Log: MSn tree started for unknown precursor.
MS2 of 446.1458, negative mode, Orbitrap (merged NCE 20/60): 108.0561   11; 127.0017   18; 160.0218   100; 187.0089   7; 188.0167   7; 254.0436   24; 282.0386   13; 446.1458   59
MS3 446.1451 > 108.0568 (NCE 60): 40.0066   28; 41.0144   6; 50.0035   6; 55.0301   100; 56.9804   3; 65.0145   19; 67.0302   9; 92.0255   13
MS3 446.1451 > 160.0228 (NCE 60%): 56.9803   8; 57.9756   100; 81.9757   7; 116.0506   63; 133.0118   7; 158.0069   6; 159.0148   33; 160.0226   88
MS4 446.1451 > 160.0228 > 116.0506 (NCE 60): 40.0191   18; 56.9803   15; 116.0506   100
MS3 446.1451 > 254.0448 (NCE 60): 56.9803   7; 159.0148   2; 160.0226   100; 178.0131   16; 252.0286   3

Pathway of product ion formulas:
C24H21FN5OS- -(C19H15FN2OS)-> C5H6N3-
C24H21FN5OS- -(C15H15FN4O)-> C9H6NS- -(CS)-> C8H6N-
C24H21FN5OS- -(C9H12N4O)-> C15H9FNS-
Ionized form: [M-H]-. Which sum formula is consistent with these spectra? C24H22FN5OS. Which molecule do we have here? 2-{2-[(3-FLUOROPHENYL)SULFANYL]-1H-INDOL-3-YL}-1-[4-(PYRIMIDIN-2-YL)PIPERAZIN-1-YL]ETHAN-1-ONE. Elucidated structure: c1c(F)cccc1Sc1[nH]c2ccccc2c1CC(=O)N1CCN(c2ncccn2)CC1.
